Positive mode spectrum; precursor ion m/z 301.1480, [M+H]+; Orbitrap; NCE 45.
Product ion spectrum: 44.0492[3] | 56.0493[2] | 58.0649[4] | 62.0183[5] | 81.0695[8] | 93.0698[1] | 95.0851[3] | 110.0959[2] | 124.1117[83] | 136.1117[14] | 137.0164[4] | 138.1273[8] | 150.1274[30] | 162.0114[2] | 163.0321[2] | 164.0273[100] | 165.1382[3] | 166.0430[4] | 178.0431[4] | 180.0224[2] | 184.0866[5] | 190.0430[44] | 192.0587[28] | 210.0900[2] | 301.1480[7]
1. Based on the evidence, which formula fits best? C16H20N4S
2. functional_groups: tertiary amine, pyridine, pyrrolidine, thiazole
3. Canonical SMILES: c1cc2sc(N3CC(N4CC5CCCC5C4)C3)nc2cn1
